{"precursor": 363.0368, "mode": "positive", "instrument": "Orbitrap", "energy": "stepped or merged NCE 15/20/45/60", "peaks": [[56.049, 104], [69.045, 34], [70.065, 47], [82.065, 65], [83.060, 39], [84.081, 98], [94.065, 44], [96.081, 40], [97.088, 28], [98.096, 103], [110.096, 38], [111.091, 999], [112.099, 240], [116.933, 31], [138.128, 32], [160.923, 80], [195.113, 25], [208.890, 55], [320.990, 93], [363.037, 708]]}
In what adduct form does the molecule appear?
[M+H]+
Which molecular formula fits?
C13H19BrN2O3S
SMILES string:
CC1CC(N2CCCC2)CN1S(=O)(=O)c1occc1Br
